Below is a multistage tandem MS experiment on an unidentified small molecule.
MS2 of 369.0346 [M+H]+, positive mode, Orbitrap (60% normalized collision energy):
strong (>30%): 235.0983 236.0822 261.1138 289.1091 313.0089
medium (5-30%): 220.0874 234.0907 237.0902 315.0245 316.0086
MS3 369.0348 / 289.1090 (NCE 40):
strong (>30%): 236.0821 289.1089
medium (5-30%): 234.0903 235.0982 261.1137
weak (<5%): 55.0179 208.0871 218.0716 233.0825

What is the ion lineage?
C17H14BrN4O+, minus BrH gives C17H13N4O+
Which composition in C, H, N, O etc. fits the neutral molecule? C17H13BrN4O
How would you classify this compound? Diazanaphthalenes / Benzodiazines
To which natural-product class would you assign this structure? Alkaloids > Anthranilic acid alkaloids
In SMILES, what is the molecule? C=CC(=O)Nc1ccc2ncnc(Nc3cccc(Br)c3)c2c1
Documented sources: Homo sapiens
